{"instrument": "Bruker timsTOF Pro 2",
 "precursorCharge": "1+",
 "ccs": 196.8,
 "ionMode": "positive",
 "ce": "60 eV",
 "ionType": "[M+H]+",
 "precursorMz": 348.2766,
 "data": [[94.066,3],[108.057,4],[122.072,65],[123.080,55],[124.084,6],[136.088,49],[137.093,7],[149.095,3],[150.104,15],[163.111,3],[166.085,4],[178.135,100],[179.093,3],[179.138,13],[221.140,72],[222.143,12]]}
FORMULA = C19H33N5O
GROUPS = urea
SMILES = CC1CCC(NC(=O)NCCCc2nnc3n2CCCCC3)C(C)C1
